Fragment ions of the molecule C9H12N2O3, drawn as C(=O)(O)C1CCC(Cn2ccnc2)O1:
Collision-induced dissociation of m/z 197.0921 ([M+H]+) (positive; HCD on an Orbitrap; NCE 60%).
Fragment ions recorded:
42.0338:2; 43.0177:29 = C2H3O+; 53.0384:3 = C4H5+; 55.0540:100 = C4H7+; 57.0333:12 = C3H5O+; 59.0489:10 = C3H7O+; 65.0385:4 = C5H5+; 67.0539:2 = C5H7+; 69.0444:92 = C3H5N2+; 76.9979:3
83.0488:58 = C5H7O+; 86.0033:10; 92.0495:3 = C6H6N+; 95.0605:2 = C5H7N2+
